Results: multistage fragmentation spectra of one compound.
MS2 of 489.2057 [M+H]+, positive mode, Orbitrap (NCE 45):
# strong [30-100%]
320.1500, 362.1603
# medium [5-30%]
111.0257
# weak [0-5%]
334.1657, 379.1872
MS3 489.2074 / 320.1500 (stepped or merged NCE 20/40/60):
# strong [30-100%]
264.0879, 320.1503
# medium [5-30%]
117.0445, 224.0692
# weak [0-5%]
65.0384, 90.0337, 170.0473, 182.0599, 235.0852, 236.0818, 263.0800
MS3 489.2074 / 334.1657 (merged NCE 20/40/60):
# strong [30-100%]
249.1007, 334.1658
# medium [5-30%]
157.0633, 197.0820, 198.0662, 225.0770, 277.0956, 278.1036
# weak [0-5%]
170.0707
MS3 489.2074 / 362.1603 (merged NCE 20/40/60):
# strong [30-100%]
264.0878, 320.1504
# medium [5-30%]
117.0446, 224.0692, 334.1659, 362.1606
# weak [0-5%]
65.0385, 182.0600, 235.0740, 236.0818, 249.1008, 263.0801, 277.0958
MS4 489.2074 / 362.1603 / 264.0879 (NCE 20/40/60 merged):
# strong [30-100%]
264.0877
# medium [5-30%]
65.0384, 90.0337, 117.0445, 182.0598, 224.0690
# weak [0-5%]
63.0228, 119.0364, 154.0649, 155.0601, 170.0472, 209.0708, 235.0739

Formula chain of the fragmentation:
C26H29N6O2S+, minus C8H11NOS gives C18H18N5O+
C26H29N6O2S+, minus C7H9NOS gives C19H20N5O+
C26H29N6O2S+, minus C6H9NS gives C20H20N5O2+, minus C6H10O gives C14H10N5O+
Formula: C26H28N6O2S
Smiles: CCCCOc1ccc(-c2cc3c4nnc(CCC(=O)NCCc5cccs5)n4ccn3n2)cc1
